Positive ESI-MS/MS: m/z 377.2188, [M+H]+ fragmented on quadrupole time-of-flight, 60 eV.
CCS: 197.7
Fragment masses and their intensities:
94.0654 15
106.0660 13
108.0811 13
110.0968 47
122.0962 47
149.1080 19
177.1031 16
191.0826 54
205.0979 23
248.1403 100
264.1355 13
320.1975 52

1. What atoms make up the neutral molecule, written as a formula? C19H28N4O4
2. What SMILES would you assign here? CC1(C)COCCN1C(=O)c1cnc(C2CCN(C3CCNC3=O)CC2)o1
